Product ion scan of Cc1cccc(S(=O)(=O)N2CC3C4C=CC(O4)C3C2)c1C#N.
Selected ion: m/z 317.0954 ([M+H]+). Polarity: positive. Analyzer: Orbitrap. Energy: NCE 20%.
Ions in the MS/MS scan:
peak_mz = 209.0377,91.0538,198.0216,197.0377,249.0692,118.0647,121.0644,181.0969,137.0833,299.0851,68.0492,136.0753
INTENSITY = 100,42,32,10,6,5,5,4,3,3,2,2
ion = C9H9N2O2S+,C7H7+,C8H8NO3S+,C8H9N2O2S+,C12H13N2O2S+,C8H8N+,C8H9O+,-,C8H11NO+,C16H15N2O2S+,C4H6N+,C8H10NO+
